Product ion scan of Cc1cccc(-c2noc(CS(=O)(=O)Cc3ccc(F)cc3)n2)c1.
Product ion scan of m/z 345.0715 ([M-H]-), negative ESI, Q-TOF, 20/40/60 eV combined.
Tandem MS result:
big peaks, over 30%: 172.065,236.027 [C10H8N2O3S-],345.072 [C17H14FN2O3S-] | mid-size peaks, 5 to 30%: 173.008 [C7H6FO2S-] | small peaks, up to 5%: 63.964 [O2S-]
Ion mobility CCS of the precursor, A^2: 181.8
